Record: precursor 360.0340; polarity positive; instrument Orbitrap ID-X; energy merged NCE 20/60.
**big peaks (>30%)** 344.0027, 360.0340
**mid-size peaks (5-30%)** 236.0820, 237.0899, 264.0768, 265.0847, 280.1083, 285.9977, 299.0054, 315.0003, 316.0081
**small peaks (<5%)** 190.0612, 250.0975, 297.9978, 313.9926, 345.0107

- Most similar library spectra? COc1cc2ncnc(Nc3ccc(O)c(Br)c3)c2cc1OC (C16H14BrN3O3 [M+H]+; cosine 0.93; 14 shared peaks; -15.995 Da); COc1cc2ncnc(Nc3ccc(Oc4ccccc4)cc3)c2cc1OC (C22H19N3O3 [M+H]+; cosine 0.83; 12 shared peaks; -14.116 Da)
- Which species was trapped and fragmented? [M+H]+
- Which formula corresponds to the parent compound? C16H14BrN3O2
- What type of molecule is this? Diazanaphthalenes / Benzodiazines
- Which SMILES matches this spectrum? COc1cc2ncnc(Nc3cccc(Br)c3)c2cc1OC
